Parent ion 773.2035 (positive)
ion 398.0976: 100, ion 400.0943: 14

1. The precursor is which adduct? [2M+Na]+
2. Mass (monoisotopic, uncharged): 375.1075
3. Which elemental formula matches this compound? C18H21N3O2S2
4. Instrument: Bruker timsTOF Pro 2
5. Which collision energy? stepped 20/40/60 eV
6. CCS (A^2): 264.6
